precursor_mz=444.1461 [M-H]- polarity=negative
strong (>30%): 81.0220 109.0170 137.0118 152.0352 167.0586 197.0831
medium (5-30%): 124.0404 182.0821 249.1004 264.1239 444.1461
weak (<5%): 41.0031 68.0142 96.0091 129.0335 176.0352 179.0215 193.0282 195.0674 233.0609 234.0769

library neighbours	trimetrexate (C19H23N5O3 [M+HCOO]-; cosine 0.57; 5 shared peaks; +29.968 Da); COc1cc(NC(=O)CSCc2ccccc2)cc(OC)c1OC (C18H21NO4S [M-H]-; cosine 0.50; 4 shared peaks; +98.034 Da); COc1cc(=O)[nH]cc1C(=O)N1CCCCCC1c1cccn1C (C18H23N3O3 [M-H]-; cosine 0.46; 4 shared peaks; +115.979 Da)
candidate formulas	C14H26F3N7O2S2 (-1.7 ppm), C21H24ClN5O4 (+3.8 ppm), C20H24N5O5P (+4.2 ppm); 104 CHNOPSFCl formulas within 5 ppm
formula	C21H24ClN5O4
name	1-{6-CHLORO-[1,2,4]TRIAZOLO[4,3-A]PYRIDIN-3-YL}-N-(3,4,5-TRIMETHOXYPHENYL)PIPERIDINE-3-CARBOXAMIDE
smiles	C1C(C(=O)Nc2cc(OC)c(OC)c(OC)c2)CCCN1c1nnc2ccc(Cl)cn12
instrument	Orbitrap ID-X, MSn scans merged into one pseudo-MS2
collision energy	merged NCE 20/30/40/60
